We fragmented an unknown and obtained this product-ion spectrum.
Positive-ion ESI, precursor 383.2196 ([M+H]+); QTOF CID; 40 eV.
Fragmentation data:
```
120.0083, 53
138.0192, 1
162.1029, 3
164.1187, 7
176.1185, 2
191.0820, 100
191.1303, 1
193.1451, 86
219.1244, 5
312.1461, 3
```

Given [M+H]+, one obtains M = 383.2196 - 1.0073 = 382.2123 Da.
Formula: C20H26N6O2, +1.6 ppm, RDBE 11 (one of 54 candidates at 10 ppm).
Diagnostic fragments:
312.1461 C16H18N5O2+, loss of pyrrolidine (C4H9N)
219.1244 C11H15N4O+, loss of C9H12N2O
193.1451 C10H17N4+, loss of C10H10N2O2
191.0820 C10H11N2O2+, loss of C10H16N4
164.1187 C9H14N3+, loss of C11H13N3O2
120.0083 C6H2NO2+, loss of C14H25N5
Substructures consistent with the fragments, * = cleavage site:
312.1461 *C(=O)c1cc(C(=O)N2CCCC(c3n[nH]c(C4CC4)n3)C2)c[nH]1
219.1244 *C(=O)N1CCCC(c2n[nH]c(C3CC3)n2)C1
193.1451 *N1CCCC(c2n[nH]c(C3CC3)n2)C1
191.0820 *C(=O)c1c[nH]c(C(=O)N2CCCC2)c1
Identity: 3-(5-cyclopropyl-1H-1,2,4-triazol-3-yl)-1-[5-(pyrrolidine-1-carbonyl)-1H-pyrrole-3-carbonyl]piperidine, C20H26N6O2, structure C1(c2n[nH]c(C3CC3)n2)CCCN(C(=O)c2c[nH]c(C(=O)N3CCCC3)c2)C1.
Positional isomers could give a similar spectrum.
